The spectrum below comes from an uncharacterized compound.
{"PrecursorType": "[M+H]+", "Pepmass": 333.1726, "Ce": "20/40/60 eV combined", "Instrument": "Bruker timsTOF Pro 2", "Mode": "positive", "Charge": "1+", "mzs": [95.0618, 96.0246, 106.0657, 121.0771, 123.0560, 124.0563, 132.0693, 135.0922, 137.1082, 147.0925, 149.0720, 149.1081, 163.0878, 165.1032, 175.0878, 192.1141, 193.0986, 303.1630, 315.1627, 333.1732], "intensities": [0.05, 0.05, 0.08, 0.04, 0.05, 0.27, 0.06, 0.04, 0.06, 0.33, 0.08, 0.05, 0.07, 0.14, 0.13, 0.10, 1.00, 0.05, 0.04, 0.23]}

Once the [M+H]+ adduct is accounted for, M = 333.1726 - 1.0073 = 332.1653 Da.
Entry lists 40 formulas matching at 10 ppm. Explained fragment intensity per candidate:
C17H21FN4O2 +1.4 ppm, 100%
C14H22F2N4O3 -2.0 ppm, 95%
C12H24N6O3S +6.8 ppm, 92%
Of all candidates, C17H21FN4O2 explains the product ions best (+1.4 ppm, RDBE 9).
So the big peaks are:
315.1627 C17H20FN4O+, loss of water (H2O)
303.1630 C16H20FN4O+, loss of formaldehyde (CH2O)
193.0986 C10H13N2O2+, loss of C7H9FN2
135.0922 C8H11N2+, loss of C9H11FN2O2
124.0563 C7H7FN+, loss of C10H15N3O2
106.0657 C7H8N+, loss of C10H14FN3O2
96.0246 C5H3FN+, loss of C12H19N3O2
Pieces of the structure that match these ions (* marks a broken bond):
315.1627 *CCC(CC*)c1nn(C)cc1C(=O)NC(C)c1cncc(F)c1
193.0986 *C(=O)c1cn(C)nc1C1CCOCC1
124.0563 *C(C)c1cncc(F)c1
106.0657 *c1cncc(C(*)C)c1
The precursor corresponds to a C17H21FN4O2 species with structure CC(NC(=O)c1cn(C)nc1C1CCOCC1)c1cncc(F)c1.
